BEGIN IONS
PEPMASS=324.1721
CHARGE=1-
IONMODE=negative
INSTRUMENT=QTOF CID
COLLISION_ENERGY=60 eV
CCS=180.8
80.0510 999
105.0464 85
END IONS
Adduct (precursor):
[M-H]-
Neutral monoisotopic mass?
325.1790
What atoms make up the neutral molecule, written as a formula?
C19H23N3O2
Predicted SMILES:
Cc1[nH]ccc1C(=O)NC1CCN(C(=O)CCc2ccccc2)C1
